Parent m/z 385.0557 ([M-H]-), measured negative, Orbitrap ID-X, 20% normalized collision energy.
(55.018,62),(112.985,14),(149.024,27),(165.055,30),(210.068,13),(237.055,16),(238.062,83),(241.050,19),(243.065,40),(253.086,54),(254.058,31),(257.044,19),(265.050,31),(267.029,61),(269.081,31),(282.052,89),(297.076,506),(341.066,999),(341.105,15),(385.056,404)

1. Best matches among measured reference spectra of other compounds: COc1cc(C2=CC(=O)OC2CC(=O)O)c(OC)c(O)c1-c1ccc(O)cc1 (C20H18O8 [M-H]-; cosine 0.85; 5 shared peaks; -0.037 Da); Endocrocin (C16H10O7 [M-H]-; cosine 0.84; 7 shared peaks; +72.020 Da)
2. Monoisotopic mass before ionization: 386.0638
3. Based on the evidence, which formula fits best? C19H14O9
4. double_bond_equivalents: 13
5. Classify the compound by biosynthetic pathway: Polyketides; Aromatic polyketides; Depsidones
6. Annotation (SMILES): COc1cc(C)c2c(c1C=O)Oc1c(c(C)c(O)c3c1C(O)OC3=O)OC2=O
7. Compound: Stictic acid
8. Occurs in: Lobaria pulmonaria, Stereocaulon alpinum and others
